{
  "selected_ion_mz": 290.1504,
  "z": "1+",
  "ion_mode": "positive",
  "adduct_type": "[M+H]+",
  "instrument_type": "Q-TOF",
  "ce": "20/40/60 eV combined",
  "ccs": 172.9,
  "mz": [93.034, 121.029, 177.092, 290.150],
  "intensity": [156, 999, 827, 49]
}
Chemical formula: C15H19N3O3. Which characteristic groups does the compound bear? amide, benzene ring. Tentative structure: c1(CC)nonc1NC(=O)c1ccc(OCC(C)C)cc1. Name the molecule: N-(4-ethyl-1,2,5-oxadiazol-3-yl)-4-(2-methylpropoxy)benzamide.
